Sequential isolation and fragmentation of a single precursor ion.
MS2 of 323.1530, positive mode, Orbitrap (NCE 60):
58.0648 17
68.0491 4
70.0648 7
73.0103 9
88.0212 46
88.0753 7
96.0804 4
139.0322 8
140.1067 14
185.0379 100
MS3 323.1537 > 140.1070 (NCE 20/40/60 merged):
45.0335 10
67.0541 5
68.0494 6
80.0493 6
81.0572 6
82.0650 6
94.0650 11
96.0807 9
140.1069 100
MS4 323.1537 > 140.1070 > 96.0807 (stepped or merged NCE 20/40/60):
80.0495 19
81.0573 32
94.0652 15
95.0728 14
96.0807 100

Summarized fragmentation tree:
C15H23N4O2S+ -(C7H9N3OS)-> C8H14NO+ -(C2H4O)-> C6H10N+
1. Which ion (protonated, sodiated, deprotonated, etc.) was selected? [M+H]+
2. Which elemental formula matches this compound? C15H22N4O2S
3. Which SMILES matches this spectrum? CN1CCOC2CCN(C(=O)c3csc(NC4CC4)n3)CC21
